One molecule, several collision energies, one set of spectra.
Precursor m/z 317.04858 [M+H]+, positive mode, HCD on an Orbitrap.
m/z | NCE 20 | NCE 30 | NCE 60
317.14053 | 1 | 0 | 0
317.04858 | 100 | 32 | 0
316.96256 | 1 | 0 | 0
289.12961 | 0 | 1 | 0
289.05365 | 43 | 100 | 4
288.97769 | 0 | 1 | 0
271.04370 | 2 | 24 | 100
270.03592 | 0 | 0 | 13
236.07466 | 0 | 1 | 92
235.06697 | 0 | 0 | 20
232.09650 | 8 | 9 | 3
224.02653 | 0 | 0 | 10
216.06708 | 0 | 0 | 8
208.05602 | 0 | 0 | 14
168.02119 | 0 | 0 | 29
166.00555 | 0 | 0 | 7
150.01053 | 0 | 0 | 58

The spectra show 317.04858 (C16H11ClFN2O2+) as the strongest signal at low energy, with 271.04370 (C15H9ClFN2+) taking its place at high energy.
Q: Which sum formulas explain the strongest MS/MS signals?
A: 289.05365 C15H11ClFN2O+, 271.04370 C15H9ClFN2+, 270.03592 C15H8ClFN2+, 236.07466 C15H9FN2+, 235.06697 C15H8FN2+
Q: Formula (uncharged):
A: C16H10ClFN2O2
Q: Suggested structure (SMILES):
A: O=C(O)c1cc(Nc2ccc(F)cc2)c2cccc(Cl)c2n1
